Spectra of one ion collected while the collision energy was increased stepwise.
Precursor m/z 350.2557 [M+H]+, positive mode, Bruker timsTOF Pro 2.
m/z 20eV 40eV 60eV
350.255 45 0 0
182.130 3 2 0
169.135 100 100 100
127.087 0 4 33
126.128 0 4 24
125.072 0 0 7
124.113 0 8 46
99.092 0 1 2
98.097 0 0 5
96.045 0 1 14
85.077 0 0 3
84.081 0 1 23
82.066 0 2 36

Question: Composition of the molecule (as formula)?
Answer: C18H31N5O2
Question: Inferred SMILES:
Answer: CCCN1CCC(CNC(=O)N2CCN(Cc3cc(C)no3)CC2)C1
Question: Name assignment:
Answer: 4-[(3-methyl-1,2-oxazol-5-yl)methyl]-N-[(1-propylpyrrolidin-3-yl)methyl]piperazine-1-carboxamide
